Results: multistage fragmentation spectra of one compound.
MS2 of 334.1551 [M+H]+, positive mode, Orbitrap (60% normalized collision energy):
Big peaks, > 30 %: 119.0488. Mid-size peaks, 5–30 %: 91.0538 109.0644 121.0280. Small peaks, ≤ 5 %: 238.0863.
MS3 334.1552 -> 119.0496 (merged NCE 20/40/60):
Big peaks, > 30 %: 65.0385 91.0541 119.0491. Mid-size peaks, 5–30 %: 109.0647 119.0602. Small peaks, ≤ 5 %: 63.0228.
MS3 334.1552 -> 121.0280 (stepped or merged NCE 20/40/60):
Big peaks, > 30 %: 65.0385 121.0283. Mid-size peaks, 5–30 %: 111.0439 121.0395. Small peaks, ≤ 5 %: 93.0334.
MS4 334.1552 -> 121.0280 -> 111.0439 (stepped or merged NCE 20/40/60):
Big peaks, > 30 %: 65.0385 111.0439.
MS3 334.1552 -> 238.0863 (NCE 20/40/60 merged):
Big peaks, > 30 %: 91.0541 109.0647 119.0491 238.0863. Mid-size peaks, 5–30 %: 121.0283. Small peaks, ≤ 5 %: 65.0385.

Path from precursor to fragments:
C20H20N3O2+ -(C12H13N3O)-> C8H7O+
C20H20N3O2+ -(C5H8N2)-> C15H12NO2+
Suggest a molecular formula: C20H19N3O2. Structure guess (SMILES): c1(C)cc(C)n(C(=O)c2ccc(NC(=O)c3cccc(C)c3)cc2)n1. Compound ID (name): N-{4-[(3,5-dimethyl-1H-pyrazol-1-yl)carbonyl]phenyl}-3-methylbenzamide.
